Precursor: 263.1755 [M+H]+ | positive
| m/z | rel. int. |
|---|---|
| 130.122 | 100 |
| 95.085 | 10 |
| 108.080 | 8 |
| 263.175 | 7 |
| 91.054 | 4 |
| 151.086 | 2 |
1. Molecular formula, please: C15H22N2O2
2. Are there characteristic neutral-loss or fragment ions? 91.054 = benzyl/tropylium
3. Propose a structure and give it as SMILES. C1CCCC(NC(=O)NCc2ccccc2)C1CO
4. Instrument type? Orbitrap ID-X
5. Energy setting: 20% (normalized)
